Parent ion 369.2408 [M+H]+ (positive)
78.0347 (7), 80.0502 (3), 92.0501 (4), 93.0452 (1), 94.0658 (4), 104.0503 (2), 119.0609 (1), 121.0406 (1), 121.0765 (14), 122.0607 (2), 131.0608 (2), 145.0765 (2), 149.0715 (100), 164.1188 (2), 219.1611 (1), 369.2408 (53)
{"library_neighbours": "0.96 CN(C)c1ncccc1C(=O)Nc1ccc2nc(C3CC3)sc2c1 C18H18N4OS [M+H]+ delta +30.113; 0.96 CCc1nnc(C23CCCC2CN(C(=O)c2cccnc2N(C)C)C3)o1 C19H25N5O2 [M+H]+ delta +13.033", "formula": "C20H28N6O", "fragments": "149.0715 C8H9N2O+; 121.0765 C7H9N2+; 92.0501 C6H6N+; 80.0502 C5H6N+; 78.0347 C5H4N+", "smiles": "Cc1cc(N2CCN(C(=O)c3cccnc3N(C)C)CC2)nc(C(C)C)n1", "instrument": "Bruker timsTOF Pro 2", "collision_energy": "20/40/60 eV combined", "ccs": "198.6"}
